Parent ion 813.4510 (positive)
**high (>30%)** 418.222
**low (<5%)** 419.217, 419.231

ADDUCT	[2M+Na]+
FORMULA	C22H29N5O2
FRAGMENTS	418.222 C22H29N5NaO2+
INSTRUMENT	Bruker timsTOF Pro 2
COLLISION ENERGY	20/40 eV combined
CCS	285.4
